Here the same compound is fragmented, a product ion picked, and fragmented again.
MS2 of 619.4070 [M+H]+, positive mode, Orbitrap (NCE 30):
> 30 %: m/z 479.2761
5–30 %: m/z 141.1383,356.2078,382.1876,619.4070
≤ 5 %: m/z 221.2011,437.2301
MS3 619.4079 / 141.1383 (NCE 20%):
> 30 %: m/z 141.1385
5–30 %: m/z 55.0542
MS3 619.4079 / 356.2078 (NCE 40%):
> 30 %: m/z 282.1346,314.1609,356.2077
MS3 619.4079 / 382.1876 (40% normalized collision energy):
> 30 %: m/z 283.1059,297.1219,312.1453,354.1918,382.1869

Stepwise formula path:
C34H51N8O3+, minus C26H34N6O3 gives C8H17N2+
C34H51N8O3+, minus C15H25N3O gives C19H26N5O2+
C34H51N8O3+, minus C14H27N3 gives C20H24N5O3+
1. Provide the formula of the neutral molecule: C34H50N8O3
2. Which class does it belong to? Organoheterocyclic compounds / Pteridines and derivatives
3. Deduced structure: CCC1C(=O)N(C)c2cnc(Nc3ccc(C(=O)NC4CCC(N5CCN(CC6CC6)CC5)CC4)cc3OC)nc2N1C(C)C
4. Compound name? Volasertib
